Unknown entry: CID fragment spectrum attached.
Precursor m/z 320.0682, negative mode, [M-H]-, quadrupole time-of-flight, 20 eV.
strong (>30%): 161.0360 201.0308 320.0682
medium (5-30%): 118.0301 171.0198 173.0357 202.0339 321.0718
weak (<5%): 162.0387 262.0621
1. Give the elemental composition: C17H11N3O4
2. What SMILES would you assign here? N#Cc1ccc(OCC(=O)Nc2cccc3c2C(=O)NC3=O)cc1
